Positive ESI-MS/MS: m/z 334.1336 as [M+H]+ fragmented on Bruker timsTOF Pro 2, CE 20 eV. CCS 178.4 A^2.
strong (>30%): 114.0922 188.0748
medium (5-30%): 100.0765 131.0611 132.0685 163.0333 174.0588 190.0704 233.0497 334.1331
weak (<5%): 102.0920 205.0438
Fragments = 233.0497 C10H9N4OS+; 188.0748 C8H14NO2S+; 174.0588 C7H12NO2S+; 114.0922 C6H12NO+; 100.0765 C5H10NO+
Formula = C15H19N5O2S
Groups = amide; thioether; benzene ring; morpholine
Smiles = CC1CN(C(=O)CSCc2nnnn2-c2ccccc2)CCO1
